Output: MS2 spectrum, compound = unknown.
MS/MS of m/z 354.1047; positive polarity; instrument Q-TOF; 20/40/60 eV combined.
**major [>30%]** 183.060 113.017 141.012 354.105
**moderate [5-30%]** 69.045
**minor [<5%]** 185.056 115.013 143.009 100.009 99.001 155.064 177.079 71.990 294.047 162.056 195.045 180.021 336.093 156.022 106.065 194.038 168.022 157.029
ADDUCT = [M+H]+
FORMULA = C16H20ClN3O2S
SMILES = c1c(Cl)c(C)cc(NC(=O)CSc2nccn2C(C)C)c1OC
NAME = N-(4-chloro-2-methoxy-5-methylphenyl)-2-{[1-(propan-2-yl)-1H-imidazol-2-yl]sulfanyl}acetamide
